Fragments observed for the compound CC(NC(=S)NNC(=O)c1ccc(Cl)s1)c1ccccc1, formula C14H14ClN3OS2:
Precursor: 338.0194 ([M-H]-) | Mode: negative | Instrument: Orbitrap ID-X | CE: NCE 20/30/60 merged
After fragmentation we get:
#m/e,RA,Annotation
57.0088,6,CHN2O-
116.9564,9,C4H2ClS-
125.0713,12,
138.9964,22,
174.9729,100,C5H4ClN2OS-
198.9602,5,
216.9292,5,C6H2ClN2OS2-
338.0170,11,C14H13ClN3OS2-
